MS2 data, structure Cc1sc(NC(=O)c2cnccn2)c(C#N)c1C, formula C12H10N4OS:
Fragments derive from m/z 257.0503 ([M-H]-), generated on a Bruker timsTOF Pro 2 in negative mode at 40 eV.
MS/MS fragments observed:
peaks:
  65.0139: 0.09
  79.0294: 0.18  # C4H3N2-
  115.0292: 0.06
  116.0377: 0.29
  149.0172: 0.21  # C7H5N2S-
  150.0259: 1.00  # C7H6N2S-
  230.0408: 0.05  # C11H8N3OS-
  257.0495: 0.17  # C12H9N4OS-
Ion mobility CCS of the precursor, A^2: 158.0
